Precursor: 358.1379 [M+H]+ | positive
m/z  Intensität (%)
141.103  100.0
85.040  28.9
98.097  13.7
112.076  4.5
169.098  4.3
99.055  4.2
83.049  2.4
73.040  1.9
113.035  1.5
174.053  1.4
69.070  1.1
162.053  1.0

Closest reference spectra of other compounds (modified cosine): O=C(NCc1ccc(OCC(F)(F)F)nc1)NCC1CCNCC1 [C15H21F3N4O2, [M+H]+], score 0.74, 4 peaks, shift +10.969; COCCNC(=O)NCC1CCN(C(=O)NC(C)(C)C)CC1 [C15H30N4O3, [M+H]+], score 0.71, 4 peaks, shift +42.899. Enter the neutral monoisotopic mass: 357.1300. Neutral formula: C16H18F3N3O3. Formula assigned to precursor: C16H19F3N3O3+. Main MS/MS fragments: 169.098 C8H13N2O2+; 141.103 C7H13N2O+; 112.076 C6H10NO+; 98.097 C6H12N+; 85.040 C3H5N2O+. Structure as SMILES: CC(C)CC1NC(=O)N(CC(=O)Nc2ccc(C(F)(F)F)cc2)C1=O. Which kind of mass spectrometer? Bruker timsTOF Pro 2. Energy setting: 40 eV. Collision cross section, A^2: 188.9.
